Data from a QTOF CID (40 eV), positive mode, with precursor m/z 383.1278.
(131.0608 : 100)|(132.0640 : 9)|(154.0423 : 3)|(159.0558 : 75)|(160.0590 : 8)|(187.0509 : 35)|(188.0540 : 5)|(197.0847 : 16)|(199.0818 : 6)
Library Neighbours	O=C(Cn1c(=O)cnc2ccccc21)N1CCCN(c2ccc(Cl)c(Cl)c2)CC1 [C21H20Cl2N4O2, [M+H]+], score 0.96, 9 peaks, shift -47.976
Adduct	[M+H]+
Neutral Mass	382.1197
Candidate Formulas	C20H19ClN4O2 (+2.3 ppm), C12H23ClN6O4S (+4.0 ppm), C25H19ClN2 (-8.3 ppm); 148 CHNOPSFCl formulas within 10 ppm
Formula	C20H19ClN4O2
Fragments	197.0847 C10H14ClN2+, 187.0509 C10H7N2O2+, 159.0558 C9H7N2O+, 154.0423 C8H9ClN+, 131.0608 C8H7N2+
Smiles	O=C(Cn1c(=O)cnc2ccccc21)N1CCN(c2cccc(Cl)c2)CC1
